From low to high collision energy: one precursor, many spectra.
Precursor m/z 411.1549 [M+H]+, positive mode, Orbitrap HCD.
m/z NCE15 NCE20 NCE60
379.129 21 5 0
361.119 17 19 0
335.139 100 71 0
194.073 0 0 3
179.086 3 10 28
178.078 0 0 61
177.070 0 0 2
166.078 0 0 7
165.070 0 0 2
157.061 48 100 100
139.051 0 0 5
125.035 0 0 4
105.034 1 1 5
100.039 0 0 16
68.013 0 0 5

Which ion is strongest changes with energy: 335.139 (C20H19N2O3+) at the low end, 157.061 (C6H9N2O3+) at the high end.
Fragment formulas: 379.129 C21H19N2O5+; 361.119 C21H17N2O4+; 335.139 C20H19N2O3+; 179.086 C14H11+; 178.078 C14H10+; 157.061 C6H9N2O3+
Give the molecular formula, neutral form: C22H22N2O6
Output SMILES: COc1cc(OC)nc(OC(C(=O)O)C(OC)(c2ccccc2)c2ccccc2)n1
Putative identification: Darusentan
